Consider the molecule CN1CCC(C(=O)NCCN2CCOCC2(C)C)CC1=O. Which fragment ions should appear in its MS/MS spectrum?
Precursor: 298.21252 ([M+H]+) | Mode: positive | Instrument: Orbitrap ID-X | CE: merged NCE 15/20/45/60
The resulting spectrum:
298.21243 [100.0] C15H28N3O3+
183.11290 [18.5] C9H15N2O2+
152.07068 [20.9] C8H10NO2+
140.07067 [7.1] C7H10NO2+
139.08668 [15.2] C7H11N2O+
124.07573 [12.5] C7H10NO+
122.06010 [2.5] C7H8NO+
112.07571 [25.4] C6H10NO+
111.09167 [2.1] C6H11N2+
94.06513 [4.9] C6H8N+
81.03345 [2.8] C5H5O+
72.04432 [5.1] C3H6NO+
70.06507 [3.3] C4H8N+
44.04953 [4.7] C2H6N+
